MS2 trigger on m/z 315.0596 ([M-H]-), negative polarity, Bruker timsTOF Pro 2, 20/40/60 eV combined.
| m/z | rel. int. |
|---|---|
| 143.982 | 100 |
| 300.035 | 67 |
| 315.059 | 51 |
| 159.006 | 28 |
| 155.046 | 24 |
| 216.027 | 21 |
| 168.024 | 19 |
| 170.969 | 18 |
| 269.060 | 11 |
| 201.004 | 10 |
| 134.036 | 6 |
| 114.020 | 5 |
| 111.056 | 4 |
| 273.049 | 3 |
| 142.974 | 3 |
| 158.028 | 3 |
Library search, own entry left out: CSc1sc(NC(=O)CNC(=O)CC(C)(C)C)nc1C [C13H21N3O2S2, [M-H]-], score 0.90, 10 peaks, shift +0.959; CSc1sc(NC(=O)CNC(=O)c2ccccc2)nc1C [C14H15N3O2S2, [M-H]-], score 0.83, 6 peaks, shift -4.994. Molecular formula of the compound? C11H16N4O3S2. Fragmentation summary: 300.035 C10H12N4O3S2-, 159.006 C5H7N2S2-, 143.982 C4H4N2S2-. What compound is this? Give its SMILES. CSc1sc(NC(=O)CNC(=O)CNC(C)=O)nc1C. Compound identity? 2-acetamido-N-({[4-methyl-5-(methylsulfanyl)-1,3-thiazol-2-yl]carbamoyl}methyl)acetamide.
